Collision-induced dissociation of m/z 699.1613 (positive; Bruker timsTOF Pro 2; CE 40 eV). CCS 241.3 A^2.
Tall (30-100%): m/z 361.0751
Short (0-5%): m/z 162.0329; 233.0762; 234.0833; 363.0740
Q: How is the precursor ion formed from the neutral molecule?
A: [2M+Na]+
Q: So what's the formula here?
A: C16H19ClN2O2S
Q: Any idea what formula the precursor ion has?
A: C32H38Cl2N4NaO4S2+
Q: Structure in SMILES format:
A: CCc1nc(CN(C)C(=O)C(C)Oc2cccc(Cl)c2)cs1
